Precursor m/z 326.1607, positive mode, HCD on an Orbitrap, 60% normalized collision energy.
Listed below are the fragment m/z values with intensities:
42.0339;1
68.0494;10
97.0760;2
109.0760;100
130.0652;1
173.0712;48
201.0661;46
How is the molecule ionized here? [M+H]+
Neutral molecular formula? C17H19N5O2
What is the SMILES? Cc1n[nH]c(C)c1CNC(=O)CCc1nc(=O)c2ccccc2[nH]1
